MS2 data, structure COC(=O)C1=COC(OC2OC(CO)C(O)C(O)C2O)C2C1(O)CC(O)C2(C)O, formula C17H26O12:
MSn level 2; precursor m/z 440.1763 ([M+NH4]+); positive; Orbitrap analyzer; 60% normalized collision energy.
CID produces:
high, > 30 %: [147.0442 [C9H7O2+] 175.0394 [C10H7O3+] 179.0707 [C10H11O3+] 207.0656 [C11H11O4+]]
mid, 5–30 %: [91.0542 119.0492 [C8H7O+] 121.0285 [C7H5O2+] 123.0441 [C7H7O2+] 133.0285 [C8H5O2+] 153.0547 [C8H9O3+] 165.0550 [C9H9O3+] 193.0500 [C10H9O4+]]
